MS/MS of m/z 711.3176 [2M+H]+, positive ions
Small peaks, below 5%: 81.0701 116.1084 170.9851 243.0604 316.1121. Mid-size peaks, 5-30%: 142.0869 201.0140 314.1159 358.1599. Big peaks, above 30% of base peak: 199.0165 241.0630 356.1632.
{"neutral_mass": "355.1550", "formula": "C18H26ClNO4", "fragments": "356.1632 C18H27ClNO4+, 314.1159 C15H21ClNO4+, 241.0630 C12H14ClO3+, 199.0165 C9H8ClO3+, 142.0869 C7H12NO2+", "smiles": "CCCOc1c(Cl)cc(C(=O)N2CC(C)C(CO)C2)cc1OCC", "instrument": "Bruker timsTOF Pro 2", "collision_energy": "60 eV", "ccs": "264.4"}
